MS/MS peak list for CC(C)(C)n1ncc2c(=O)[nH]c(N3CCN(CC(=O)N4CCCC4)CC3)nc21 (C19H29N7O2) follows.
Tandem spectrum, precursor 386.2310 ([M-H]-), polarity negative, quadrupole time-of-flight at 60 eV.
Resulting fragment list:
strong (>30%): 174.042 176.057 232.120 218.104 330.168 133.015
medium (5-30%): 188.058 162.043
Ion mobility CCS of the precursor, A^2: 204.4
